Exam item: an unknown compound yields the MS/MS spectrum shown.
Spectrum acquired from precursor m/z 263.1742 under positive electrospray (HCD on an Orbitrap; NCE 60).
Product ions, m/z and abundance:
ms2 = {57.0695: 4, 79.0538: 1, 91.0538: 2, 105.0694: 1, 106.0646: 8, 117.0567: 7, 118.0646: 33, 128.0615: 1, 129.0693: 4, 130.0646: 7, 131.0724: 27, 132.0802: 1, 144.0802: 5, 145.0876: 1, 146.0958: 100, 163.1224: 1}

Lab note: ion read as [M+H]+, so M = 263.1742 - 1.0073 = 262.1669 Da.
For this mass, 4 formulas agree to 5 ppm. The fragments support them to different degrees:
C8H19FN8O +1.3 ppm, 78%
C10H23ClN6 -1.3 ppm, 2%
C15H22N2O2 -4.6 ppm, 100%
C15H22N2O2 accounts for the largest share of fragment intensity and is selected (-4.6 ppm, RDBE 6).
Consistent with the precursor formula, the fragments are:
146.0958 C10H12N+, loss of C5H11NO2
144.0802 C10H10N+, loss of C5H13NO2
131.0724 C9H9N+, loss of C6H14NO2
130.0646 C9H8N+, loss of C6H15NO2
118.0646 C8H8N+, loss of C7H15NO2
117.0567 C8H7N+, loss of C7H16NO2
106.0646 C7H8N+, loss of C8H15NO2
Everything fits CC(C)(C)OC(=O)NCC1CNc2ccccc2C1, a C15H22N2O2 molecule.
